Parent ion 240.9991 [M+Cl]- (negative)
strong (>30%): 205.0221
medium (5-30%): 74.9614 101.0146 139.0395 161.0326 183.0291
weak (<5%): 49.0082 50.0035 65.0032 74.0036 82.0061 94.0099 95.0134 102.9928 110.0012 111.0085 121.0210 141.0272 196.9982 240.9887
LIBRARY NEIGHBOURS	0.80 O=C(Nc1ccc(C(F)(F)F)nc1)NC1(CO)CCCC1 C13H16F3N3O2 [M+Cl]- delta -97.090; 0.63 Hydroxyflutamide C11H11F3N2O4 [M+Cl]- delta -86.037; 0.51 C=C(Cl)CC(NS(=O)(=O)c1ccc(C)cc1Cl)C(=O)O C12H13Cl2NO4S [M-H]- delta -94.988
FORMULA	C7H5F3N2O2
SMILES	Nc1ccc(C(F)(F)F)nc1C(=O)O
INSTRUMENT	Orbitrap ID-X
COLLISION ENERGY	merged NCE 15/20/60
